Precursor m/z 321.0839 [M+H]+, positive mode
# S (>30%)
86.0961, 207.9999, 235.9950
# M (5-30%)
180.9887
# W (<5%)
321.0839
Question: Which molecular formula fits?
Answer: C14H16N4OS2
Question: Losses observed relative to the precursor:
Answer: C5H11N (piperidine) to 235.9950
Question: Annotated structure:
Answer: Oc1c(C(c2ccsc2)N2CCCCC2)sc2ncnn12
Question: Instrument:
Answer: Orbitrap ID-X
Question: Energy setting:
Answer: NCE 30%
